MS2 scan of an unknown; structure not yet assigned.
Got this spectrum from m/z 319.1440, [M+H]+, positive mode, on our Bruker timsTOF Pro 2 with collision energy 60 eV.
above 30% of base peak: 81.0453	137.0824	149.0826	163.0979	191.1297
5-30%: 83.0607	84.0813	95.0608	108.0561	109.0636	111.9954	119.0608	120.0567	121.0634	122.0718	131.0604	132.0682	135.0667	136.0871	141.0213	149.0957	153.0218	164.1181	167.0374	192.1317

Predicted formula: C15H19ClN6
Tentative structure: CNc1cc(N2CCCC2CNc2ccc(Cl)cn2)ncn1
Name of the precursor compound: 6-(2-{[(5-chloropyridin-2-yl)amino]methyl}pyrrolidin-1-yl)-N-methylpyrimidin-4-amine
